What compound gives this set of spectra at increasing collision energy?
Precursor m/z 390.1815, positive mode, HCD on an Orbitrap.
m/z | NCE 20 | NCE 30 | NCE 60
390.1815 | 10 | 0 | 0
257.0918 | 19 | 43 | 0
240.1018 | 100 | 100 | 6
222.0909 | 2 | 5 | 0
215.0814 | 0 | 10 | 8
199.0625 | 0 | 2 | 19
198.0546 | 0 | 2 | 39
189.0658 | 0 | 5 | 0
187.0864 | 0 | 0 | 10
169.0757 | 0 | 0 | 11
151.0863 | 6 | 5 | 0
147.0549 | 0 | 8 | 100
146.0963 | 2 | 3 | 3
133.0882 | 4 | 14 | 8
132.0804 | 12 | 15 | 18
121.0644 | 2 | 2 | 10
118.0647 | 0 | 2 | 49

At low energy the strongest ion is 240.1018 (C15H14NO2+), but at high energy 147.0549 (C8H7N2O+) outgrows it.
Q: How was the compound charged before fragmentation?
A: [M+H]+
Q: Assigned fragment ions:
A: 257.0918 C14H13N2O3+; 240.1018 C15H14NO2+; 215.0814 C12H11N2O2+; 199.0625 C12H9NO2+; 198.0546 C12H8NO2+; 187.0864 C11H11N2O+; 169.0757 C11H9N2+; 147.0549 C8H7N2O+
Q: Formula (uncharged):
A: C23H23N3O3
Q: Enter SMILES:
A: CC(=O)Nc1ccc(NC(=O)c2ccoc2CN2c3ccccc3CC2C)cc1
